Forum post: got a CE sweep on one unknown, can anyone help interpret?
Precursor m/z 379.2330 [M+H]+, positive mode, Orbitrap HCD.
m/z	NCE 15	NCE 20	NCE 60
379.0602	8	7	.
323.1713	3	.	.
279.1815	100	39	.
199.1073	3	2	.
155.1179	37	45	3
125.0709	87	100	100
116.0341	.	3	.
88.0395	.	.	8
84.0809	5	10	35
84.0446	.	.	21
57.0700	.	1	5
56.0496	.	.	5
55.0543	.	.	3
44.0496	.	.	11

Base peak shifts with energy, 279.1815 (C14H23N4O2+) first, then 125.0709 (C6H9N2O+) at the top of the ramp.
{"fragments": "279.1815 C14H23N4O2+, 155.1179 C8H15N2O+, 125.0709 C6H9N2O+, 84.0809 C5H10N+, 84.0446 C4H6NO+, 44.0496 C2H6N+", "formula": "C19H30N4O4", "smiles": "Cc1cc(OC2CCN(C(=O)C(C)NC(=O)OC(C)(C)C)CC2)nc(C)n1"}
